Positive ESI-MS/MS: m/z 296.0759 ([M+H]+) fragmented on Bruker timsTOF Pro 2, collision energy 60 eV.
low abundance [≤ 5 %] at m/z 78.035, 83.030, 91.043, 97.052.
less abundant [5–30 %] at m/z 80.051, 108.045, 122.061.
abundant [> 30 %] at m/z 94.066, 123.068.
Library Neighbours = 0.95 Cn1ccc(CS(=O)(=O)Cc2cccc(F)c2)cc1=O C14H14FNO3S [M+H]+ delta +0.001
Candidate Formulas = C14H14FNO3S (+2.6 ppm), C10H13N7S2 (+4.2 ppm), C14H17NO2S2 (-4.9 ppm), C9H9N7O5 (+7.1 ppm), C7H14F4N3O3P (-7.7 ppm); 44 CHNOPSFCl formulas within 10 ppm
Formula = C14H14FNO3S
Smiles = c1ccc(F)c(CS(=O)(=O)Cc2ccn(C)c(=O)c2)c1
Name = 4-{[(2-fluorophenyl)methanesulfonyl]methyl}-1-methyl-1,2-dihydropyridin-2-one
